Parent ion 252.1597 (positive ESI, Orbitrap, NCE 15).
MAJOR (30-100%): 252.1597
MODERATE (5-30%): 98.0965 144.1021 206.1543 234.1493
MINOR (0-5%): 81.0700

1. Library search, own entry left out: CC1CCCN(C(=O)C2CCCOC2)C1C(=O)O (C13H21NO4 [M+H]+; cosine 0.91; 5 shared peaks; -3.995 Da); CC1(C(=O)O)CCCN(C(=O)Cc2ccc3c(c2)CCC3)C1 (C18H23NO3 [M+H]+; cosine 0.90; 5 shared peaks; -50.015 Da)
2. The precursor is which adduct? [M+H]+
3. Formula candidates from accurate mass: C14H21NO3 (+1.1 ppm), C7H21N7OS (-1.6 ppm), C12H23F2NS (+2.0 ppm), C11H22FNO4 (-3.4 ppm), C9H22ClN5O (+4.5 ppm)
4. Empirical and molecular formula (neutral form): C14H21NO3
5. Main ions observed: 234.1493 C14H20NO2+; 206.1543 C13H20NO+; 144.1021 C7H14NO2+; 98.0965 C6H12N+; 81.0700 C6H9+
6. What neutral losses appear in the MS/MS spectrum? H2O (water) to 234.1493; CH2O2 (formic acid (or H2O + CO)) to 206.1543
7. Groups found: carboxylic acid; amide; piperidine
8. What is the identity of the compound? 1-(cyclohex-3-ene-1-carbonyl)-3-methylpiperidine-3-carboxylic acid
9. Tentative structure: CC1(C(=O)O)CCCN(C(=O)C2CC=CCC2)C1
